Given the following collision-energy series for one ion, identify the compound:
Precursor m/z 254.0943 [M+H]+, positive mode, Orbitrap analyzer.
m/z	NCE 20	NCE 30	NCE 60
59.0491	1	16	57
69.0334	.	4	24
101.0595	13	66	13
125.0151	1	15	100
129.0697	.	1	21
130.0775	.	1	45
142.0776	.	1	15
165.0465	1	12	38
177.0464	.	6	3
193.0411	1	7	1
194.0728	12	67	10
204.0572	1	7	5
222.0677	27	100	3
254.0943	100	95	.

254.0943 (C13H17ClNO2+) is most intense at low collision energy but is overtaken by 125.0151 (C7H6Cl+) at high collision energy.
Question: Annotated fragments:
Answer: 222.0677 C12H13ClNO+, 194.0728 C11H13ClN+, 165.0465 C10H10Cl+, 142.0776 C11H10+, 130.0775 C10H10+, 129.0697 C10H9+, 125.0151 C7H6Cl+, 101.0595 C5H9O2+
Question: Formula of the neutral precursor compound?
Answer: C13H16ClNO2
Question: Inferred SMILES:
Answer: COC(=O)C1CCNCC1c1ccc(Cl)cc1
